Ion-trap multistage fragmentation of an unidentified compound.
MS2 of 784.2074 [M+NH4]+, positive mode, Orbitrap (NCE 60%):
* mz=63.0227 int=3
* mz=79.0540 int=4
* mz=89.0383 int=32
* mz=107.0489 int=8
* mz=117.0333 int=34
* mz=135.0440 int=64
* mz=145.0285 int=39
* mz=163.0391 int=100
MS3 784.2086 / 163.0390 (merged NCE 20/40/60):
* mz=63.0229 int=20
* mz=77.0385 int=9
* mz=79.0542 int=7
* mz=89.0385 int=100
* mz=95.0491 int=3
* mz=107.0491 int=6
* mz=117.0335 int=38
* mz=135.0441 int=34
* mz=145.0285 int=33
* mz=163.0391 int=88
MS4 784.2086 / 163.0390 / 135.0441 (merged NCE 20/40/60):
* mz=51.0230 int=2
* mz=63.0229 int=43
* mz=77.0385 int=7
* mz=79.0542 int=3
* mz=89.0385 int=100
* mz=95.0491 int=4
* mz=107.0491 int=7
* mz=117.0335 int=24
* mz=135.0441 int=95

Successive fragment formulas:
C37H38NO18+, minus C28H31NO15 gives C9H7O3+, minus CO gives C8H7O2+
FORMULA	C37H34O18
CLASS	Carboxylic acids and derivatives / Hexacarboxylic acids and derivatives
SMILES	CC(C)C(=O)OC(C(=O)O)C(OC(=O)C=Cc1ccc(O)c(O)c1)C(OC(=O)C=Cc1ccc(O)c(O)c1)C(OC(=O)C=Cc1ccc(O)c(O)c1)C(=O)O
